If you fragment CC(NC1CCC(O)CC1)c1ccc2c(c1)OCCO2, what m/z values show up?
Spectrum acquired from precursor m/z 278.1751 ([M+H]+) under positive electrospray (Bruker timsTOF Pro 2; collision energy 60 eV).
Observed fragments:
65.0400:114 91.0550:999 107.0501:245 119.0512:297 145.0666:105 163.0745:422
CCS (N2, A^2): 250.4
